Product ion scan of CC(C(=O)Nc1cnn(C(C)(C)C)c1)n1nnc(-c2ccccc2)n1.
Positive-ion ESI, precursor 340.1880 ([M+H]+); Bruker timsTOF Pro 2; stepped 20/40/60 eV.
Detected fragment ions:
peakList:
  77.0388: 3  # C6H5+
  82.0401: 5  # C3H4N3+
  83.0479: 3
  104.0497: 16  # C7H6N+
  110.0352: 41  # C4H4N3O+
  110.0715: 3  # C5H8N3+
  145.0764: 9
  147.0925: 4
  163.0868: 3  # C9H11N2O+
  170.0717: 9
  186.0903: 4
  187.0972: 2
  228.1243: 8
  256.1201: 100
  284.1260: 16  # C13H14N7O+
  312.1827: 6
CCS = 194.9
